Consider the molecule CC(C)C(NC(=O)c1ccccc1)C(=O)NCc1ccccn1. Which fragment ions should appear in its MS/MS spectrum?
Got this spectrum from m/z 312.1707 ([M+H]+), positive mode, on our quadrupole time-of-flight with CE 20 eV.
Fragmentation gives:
[92.050, 58] [C6H6N+],
[105.035, 103] [C7H5O+],
[109.077, 999] [C6H9N2+],
[176.108, 513] [C11H14NO+],
[204.103, 122] [C12H14NO2+],
[294.160, 70] [C18H20N3O+],
[312.172, 91] [C18H22N3O2+]
Ion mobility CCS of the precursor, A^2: 174.8
